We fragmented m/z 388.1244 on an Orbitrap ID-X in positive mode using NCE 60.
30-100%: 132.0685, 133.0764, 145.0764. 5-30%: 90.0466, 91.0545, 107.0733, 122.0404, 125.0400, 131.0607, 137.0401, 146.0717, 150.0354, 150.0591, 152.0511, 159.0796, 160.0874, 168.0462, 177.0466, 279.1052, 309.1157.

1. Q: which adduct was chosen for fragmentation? [M+H]+
2. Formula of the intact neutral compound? C18H18FN5O2S
3. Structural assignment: S(C)(=N)(=O)Cc1cccc(Nc2ncnc(-c3ccc(F)cc3OC)n2)c1
4. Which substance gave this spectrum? Atuveciclib
